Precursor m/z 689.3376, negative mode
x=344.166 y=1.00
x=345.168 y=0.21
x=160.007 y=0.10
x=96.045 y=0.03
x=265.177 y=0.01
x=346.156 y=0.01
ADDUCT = [2M-H]-
NEUTRAL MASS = 345.1722
FORMULA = C15H27N3O4S
FRAGMENTS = 160.007 C5H6NO3S-; 96.045 C5H6NO-
GROUPS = amide, tertiary amine, sulfonamide, furan
SMILES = CCN(CC)C(CNC(=O)c1ccc(S(=O)(=O)NC)o1)C(C)C
INSTRUMENT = Bruker timsTOF Pro 2
COLLISION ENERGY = 40 eV
CCS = 249.0
